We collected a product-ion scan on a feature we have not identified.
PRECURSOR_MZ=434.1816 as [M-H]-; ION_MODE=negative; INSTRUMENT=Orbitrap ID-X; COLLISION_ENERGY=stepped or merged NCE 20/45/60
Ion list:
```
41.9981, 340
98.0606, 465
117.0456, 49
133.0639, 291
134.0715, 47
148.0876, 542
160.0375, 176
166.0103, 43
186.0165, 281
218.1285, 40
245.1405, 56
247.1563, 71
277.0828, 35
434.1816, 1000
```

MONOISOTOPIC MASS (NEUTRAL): 435.1882. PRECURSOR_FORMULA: C21H23F3N5O2-. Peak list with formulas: 247.1563 C13H19N4O-; 245.1405 C13H17N4O-; 160.0375 C7H5F3N-; 148.0876 C8H10N3-; 133.0639 C7H7N3-; 117.0456 C7H5N2-; 98.0606 C5H8NO-; 41.9981 CNO-. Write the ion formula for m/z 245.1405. C13H17N4O-. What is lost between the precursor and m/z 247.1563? C8H4F3NO. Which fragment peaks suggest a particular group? 41.9981 = cyanate. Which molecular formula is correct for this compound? C21H24F3N5O2. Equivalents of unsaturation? 11. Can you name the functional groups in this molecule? amide, urea, benzene ring, imidazole, trifluoromethyl. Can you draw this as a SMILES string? Cn1c(CNC(=O)C2CCC2)nc2c1CN(C(=O)Nc1ccc(C(F)(F)F)cc1)CC2.
